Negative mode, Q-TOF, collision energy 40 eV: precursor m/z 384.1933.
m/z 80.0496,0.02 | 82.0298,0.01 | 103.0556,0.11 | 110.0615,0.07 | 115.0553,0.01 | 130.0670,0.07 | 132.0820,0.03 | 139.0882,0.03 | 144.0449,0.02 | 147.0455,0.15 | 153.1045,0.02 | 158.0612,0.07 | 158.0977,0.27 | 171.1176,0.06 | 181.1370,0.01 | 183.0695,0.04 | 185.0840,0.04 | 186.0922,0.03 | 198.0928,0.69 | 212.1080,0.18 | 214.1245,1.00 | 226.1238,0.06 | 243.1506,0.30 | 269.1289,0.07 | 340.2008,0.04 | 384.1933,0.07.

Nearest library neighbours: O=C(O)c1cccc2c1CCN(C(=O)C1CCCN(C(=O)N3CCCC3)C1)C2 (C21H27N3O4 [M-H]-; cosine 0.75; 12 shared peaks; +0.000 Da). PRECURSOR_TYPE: [M-H]-. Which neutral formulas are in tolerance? C13H29ClFN7O3 (+0.3 ppm), C21H27N3O4 (+1.1 ppm), C19H29F2N3OS (+1.7 ppm), C20H32ClNO4 (-3.7 ppm); 62 CHNOPSFCl formulas within 10 ppm. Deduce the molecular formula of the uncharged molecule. C21H27N3O4. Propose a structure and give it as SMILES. O=C(O)c1cccc2c1CN(C(=O)C1CCCN(C(=O)N3CCCC3)C1)CC2.
